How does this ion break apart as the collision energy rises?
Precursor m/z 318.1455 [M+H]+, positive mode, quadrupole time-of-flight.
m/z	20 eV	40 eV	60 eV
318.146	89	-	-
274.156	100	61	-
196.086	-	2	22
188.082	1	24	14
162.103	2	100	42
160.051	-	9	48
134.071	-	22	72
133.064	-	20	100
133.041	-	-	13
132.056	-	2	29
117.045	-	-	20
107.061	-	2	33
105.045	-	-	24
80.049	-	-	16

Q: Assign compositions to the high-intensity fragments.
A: 274.156 C15H20N3O2+; 196.086 C12H10N3+; 188.082 C10H10N3O+; 162.103 C9H12N3+; 160.051 C8H6N3O+; 134.071 C7H8N3+; 132.056 C7H6N3+; 117.045 C7H5N2+
Q: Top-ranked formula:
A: C16H19N3O4
Q: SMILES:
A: CCn1ncc2ccc(NC(=O)C3(C(=O)O)CCOCC3)cc21
